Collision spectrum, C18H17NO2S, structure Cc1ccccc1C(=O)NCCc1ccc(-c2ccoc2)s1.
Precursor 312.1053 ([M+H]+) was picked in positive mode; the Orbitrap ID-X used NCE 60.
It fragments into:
177.0367 91 C10H9OS+
149.0416 34 C9H9S+
134.0181 102 C8H6S+
119.0487 999 C8H7O+
116.0615 36
115.0538 150
109.0644 189
107.0487 34 C7H7O+
93.0694 22 C7H9+
91.0538 733 C7H7+
65.0382 32
